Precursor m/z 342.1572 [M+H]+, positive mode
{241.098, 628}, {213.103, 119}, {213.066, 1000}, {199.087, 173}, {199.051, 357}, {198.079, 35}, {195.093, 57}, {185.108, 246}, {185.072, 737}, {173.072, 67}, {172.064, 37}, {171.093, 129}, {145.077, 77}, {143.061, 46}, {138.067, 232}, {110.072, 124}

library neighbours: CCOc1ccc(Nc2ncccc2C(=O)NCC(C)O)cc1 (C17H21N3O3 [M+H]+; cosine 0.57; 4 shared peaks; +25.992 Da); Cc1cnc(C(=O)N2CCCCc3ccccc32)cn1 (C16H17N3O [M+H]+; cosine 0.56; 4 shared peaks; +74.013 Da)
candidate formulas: C15H24N3O4P (-1.5 ppm), C17H19N5O3 (+3.3 ppm), C15H16FN9 (-3.9 ppm), C14H25F2NO4S (+7.9 ppm); 43 CHNOPSFCl formulas within 10 ppm
formula: C17H19N5O3
fragments: 241.098 C14H13N2O2+, 213.066 C12H9N2O2+, 185.072 C11H9N2O+
smiles: O=C(OC)c1c(NC(=O)CCCn2cncn2)c2ccccc2n1C
instrument: Bruker timsTOF Pro 2
collision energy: 40 eV
ccs: 179.5
